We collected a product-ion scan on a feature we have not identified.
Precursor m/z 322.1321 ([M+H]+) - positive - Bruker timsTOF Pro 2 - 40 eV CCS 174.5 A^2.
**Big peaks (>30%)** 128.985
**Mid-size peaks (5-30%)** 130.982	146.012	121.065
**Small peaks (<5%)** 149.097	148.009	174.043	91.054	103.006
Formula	C16H20ClN3O2
Smiles	CCn1ncc(Cl)c1C(=O)NC(C)(C)c1ccccc1OC
